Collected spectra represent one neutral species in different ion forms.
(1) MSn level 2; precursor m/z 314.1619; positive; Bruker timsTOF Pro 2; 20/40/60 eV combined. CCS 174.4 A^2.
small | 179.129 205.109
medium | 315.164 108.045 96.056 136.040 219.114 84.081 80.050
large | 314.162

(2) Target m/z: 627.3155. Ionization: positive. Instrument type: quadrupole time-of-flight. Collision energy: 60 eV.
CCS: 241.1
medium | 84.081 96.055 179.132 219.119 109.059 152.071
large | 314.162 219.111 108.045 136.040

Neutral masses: 313.1546 from 314.1619 as [M+H]+; 313.1541 from 627.3155 as [2M+H]+.
Formula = C16H19N5O2
Fragments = from the [M+H]+ precursor, 219.114 C12H15N2O2+; 136.040 C7H6NO2+; 108.045 C6H6NO+; 96.056 C4H6N3+; 84.081 C5H10N+
Smiles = O=C(c1cc(C2CC2)no1)N1CCC(Nc2cccnn2)CC1
Name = N-[1-(3-cyclopropyl-1,2-oxazole-5-carbonyl)piperidin-4-yl]pyridazin-3-amine
